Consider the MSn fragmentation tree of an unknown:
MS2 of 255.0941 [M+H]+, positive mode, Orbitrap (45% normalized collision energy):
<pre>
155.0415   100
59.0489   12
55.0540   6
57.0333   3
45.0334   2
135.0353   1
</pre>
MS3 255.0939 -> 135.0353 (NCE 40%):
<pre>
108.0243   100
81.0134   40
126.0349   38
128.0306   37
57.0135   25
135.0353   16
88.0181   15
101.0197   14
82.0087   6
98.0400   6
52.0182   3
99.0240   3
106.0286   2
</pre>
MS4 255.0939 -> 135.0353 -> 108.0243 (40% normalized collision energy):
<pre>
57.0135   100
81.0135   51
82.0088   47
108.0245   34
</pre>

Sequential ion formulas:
C12H13F2N2O2+ -(C5H9FO2)-> C7H4FN2+ -(CHN)-> C6H3FN+
Q: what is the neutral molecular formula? C12H12F2N2O2
Structural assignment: CC(C)C(C(=O)O)n1cnc2cc(F)c(F)cc21
Identified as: 2-(5,6-difluoro-1H-1,3-benzodiazol-1-yl)-3-methylbutanoic acid
